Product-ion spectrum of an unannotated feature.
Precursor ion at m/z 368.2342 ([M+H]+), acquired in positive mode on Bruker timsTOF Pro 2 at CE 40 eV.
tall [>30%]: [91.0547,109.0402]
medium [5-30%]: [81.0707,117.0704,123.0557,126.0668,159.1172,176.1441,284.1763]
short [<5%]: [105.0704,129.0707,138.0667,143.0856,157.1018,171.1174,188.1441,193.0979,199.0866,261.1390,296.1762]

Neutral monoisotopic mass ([M+H]+): 368.2342 - 1.0073 = 367.2269 Da
Mass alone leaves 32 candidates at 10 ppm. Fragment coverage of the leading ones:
C19H30FN3O3 -0.5 ppm, 90%
C22H29N3O2 +2.6 ppm, 99%
C19H33N3O2S -6.6 ppm, 90%
C15H26FN9O +6.8 ppm, 99%
Rather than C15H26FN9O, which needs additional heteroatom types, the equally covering C22H29N3O2 is selected (+2.6 ppm, RDBE 10).
Consistent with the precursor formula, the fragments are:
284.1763 C17H22N3O+, loss of C5H8O
176.1441 C12H18N+, loss of C10H12N2O2
126.0668 C5H8N3O+, loss of C17H22O
123.0557 C6H7N2O+, loss of C16H23NO
109.0402 C5H5N2O+, loss of C17H25NO
91.0547 C7H7+, loss of C15H23N3O2; benzyl/tropylium
81.0707 C6H9+, loss of C16H21N3O2
Identified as Cc1cc(C(=O)NCC2CCCC2c2ccccc2)n(C2CCOCC2)n1 (molecular formula C22H29N3O2).
